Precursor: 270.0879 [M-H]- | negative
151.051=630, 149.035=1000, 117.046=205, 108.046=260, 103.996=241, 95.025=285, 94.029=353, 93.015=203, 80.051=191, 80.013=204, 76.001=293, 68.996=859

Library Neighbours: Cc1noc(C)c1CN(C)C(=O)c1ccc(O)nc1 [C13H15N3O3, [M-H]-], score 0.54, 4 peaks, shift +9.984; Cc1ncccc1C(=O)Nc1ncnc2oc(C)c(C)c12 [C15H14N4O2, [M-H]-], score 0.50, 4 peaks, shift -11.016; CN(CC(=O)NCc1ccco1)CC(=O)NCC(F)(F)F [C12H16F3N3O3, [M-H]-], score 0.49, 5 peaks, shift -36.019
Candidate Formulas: C14H13N3O3 (-1.9 ppm), C8H14N7O2P (+1.9 ppm), C9H13F4N3O2 (+2.9 ppm), C6H15ClFN7O2 (-3.0 ppm), C10H17N5S2 (+9.7 ppm); 24 CHNOPSFCl formulas within 10 ppm
Formula: C9H13F4N3O2
Precursor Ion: C9H12F4N3O2-
Rdbe: 3
Name: (2S,4R)-4-fluoro-1-{[(2,2,2-trifluoroethyl)carbamoyl]methyl}pyrrolidine-2-carboxamide
Smiles: NC(=O)C1CC(F)CN1CC(=O)NCC(F)(F)F
Instrument: Bruker timsTOF Pro 2
Collision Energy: 60 eV
